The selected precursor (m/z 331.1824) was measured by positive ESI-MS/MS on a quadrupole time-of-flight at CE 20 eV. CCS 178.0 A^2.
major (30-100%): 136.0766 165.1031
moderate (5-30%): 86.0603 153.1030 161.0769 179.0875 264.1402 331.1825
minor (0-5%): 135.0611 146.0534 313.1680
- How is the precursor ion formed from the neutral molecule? [M+H]+
- Exact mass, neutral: 330.1744
- Calculated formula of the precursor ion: C19H24FN2O2+
- Peak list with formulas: 264.1402 C15H19FNO2+; 179.0875 C11H12FO+; 161.0769 C11H10F+; 86.0603 C4H8NO+
- Formula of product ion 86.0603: C4H8NO+
- what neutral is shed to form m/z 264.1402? C4H5N
- Neutral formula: C19H23FN2O2
- Total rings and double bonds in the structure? 9
- Anyone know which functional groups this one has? amide, benzene ring, aryl fluoride
- Structure, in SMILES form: c1cc(F)ccc1C1OCCC1CNC(=O)CCCn1cccc1
- Any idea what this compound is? N-{[(2R,3S)-2-(4-fluorophenyl)oxolan-3-yl]methyl}-4-(1H-pyrrol-1-yl)butanamide
